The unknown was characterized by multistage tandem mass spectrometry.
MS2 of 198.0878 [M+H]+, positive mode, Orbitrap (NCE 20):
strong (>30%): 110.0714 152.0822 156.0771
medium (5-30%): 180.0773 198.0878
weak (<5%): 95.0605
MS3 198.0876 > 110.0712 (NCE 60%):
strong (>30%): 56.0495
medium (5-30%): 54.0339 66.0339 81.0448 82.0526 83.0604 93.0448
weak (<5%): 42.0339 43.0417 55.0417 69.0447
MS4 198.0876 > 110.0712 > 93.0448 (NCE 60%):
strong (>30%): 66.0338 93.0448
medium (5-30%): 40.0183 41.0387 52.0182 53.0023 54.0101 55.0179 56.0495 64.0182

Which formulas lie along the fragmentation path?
C8H12N3O3+ -(C3H4O3)-> C5H8N3+ -(H3N)-> C5H5N2+
Neutral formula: C8H11N3O3
What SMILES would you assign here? CC(=O)NC(Cc1cnc[nH]1)C(=O)O
Common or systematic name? N-Acetyl-L-histidine
